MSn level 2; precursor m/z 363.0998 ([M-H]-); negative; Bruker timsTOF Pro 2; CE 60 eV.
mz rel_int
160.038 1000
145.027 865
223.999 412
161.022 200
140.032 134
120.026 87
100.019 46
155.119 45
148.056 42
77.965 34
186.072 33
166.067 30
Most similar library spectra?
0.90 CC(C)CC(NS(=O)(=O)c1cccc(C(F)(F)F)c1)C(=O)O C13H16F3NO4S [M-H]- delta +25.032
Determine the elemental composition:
C15H19F3N2O3S
Structure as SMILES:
C1CCC(NS(=O)(=O)c2ccc(C(F)(F)F)cc2)(C(=O)NCC)C1
Compound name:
N-ethyl-1-[4-(trifluoromethyl)benzenesulfonamido]cyclopentane-1-carboxamide
